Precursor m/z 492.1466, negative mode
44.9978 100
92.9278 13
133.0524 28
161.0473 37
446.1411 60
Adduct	[M+HCOO]-
Candidate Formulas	C23H27Cl2N3O2 (+0.8 ppm), C13H30ClN7O4S2 (-1.2 ppm), C27H18FN5O (-2.6 ppm), C27H23F2NOS (+3.5 ppm); 104 CHNOPSFCl formulas within 5 ppm
Formula	C23H27Cl2N3O2
Fragments	446.1411 C23H26Cl2N3O2-
Class	Piperazines
Name	Aripiprazole
Smiles	c12ccc(OCCCCN3CCN(c4cccc(Cl)c4Cl)CC3)cc1NC(=O)CC2
Instrument	Orbitrap ID-X
Collision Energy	stepped or merged NCE 15/20/60
